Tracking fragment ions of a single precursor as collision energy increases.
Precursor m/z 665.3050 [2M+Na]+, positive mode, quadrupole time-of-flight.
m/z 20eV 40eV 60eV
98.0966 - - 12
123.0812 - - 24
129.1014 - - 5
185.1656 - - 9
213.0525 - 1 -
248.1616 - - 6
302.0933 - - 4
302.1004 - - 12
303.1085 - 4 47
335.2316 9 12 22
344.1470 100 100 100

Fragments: 344.1470 C17H23NNaO5+; 302.1004 C14H17NNaO5+; 123.0812 C8H11O+; 98.0966 C6H12N+
Formula: C17H23NO5
Name: 3-(hydroxymethyl)-1-[3-methoxy-4-(prop-2-en-1-yloxy)benzoyl]piperidin-3-ol
Smiles: C=CCOc1ccc(C(=O)N2CCCC(O)(CO)C2)cc1OC
